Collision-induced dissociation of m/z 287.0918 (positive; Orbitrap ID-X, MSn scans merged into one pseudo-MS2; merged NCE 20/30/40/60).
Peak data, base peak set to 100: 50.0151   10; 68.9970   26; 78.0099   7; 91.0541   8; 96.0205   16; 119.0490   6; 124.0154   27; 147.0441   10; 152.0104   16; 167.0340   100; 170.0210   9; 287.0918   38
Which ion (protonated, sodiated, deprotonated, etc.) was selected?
[M+H]+
Formula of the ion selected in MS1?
C16H15O5+
Product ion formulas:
167.0340 C8H7O4+; 124.0154 C6H4O3+; 96.0205 C5H4O2+
Which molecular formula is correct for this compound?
C16H14O5
Annotated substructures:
ketone; phenol; methoxy; benzene ring
Write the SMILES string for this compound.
COc1cc(O)cc(O)c1C(=O)C=Cc1ccc(O)cc1
Structure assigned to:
Helichrysetin
Reported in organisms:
Alpinia roxburghii, Alpinia blepharocalyx, Alpinia katsumadae, Alpinia hainanensis
